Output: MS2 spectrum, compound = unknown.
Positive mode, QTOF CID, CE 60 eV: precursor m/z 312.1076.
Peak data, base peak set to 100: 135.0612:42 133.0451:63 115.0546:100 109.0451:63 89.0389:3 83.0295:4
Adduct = [M+H]+
Formula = C15H18FNO3S
Name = 1-(2-fluorophenyl)-N-[(2S,3S)-2-methyl-1,1-dioxo-1lambda6-thiolan-3-yl]cyclopropane-1-carboxamide
Smiles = CC1C(NC(=O)C2(c3ccccc3F)CC2)CCS1(=O)=O
